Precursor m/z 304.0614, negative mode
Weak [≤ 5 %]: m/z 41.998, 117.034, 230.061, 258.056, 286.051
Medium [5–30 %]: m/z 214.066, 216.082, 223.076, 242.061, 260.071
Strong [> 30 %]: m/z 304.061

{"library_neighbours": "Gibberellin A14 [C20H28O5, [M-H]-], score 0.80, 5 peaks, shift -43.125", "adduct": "[M-H]-", "formula": "C18H11NO4", "precursor_ion": "C18H10NO4-", "diagnostic_ions": "41.998 = cyanate", "groups": "imide, phenol, benzene ring", "smiles": "O=C1NC(=O)c2c(O)c(-c3ccccc3)c(O)c3cccc1c23", "instrument": "Orbitrap ID-X", "collision_energy": "merged NCE 20/60"}
